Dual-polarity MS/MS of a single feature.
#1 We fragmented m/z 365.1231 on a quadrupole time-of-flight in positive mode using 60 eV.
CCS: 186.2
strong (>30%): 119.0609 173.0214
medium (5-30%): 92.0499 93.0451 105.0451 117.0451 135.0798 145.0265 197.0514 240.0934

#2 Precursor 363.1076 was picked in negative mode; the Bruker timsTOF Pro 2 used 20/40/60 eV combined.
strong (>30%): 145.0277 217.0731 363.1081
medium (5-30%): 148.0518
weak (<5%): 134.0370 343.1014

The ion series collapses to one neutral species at 364.1158 from 365.1231 as [M+H]+, 364.1149 from 363.1076 as [M-H]-.
FORMULA	C17H15F3N4O2
FRAGMENTS	from the [M-H]- precursor, 343.1014 C17H13F2N4O2-; 217.0731 C10H9N4O2-; 148.0518 C7H6N3O-; 145.0277 C7H4F3-
SMILES	O=C1CN(c2ccc(NC(=O)c3ccccc3C(F)(F)F)cn2)CCN1
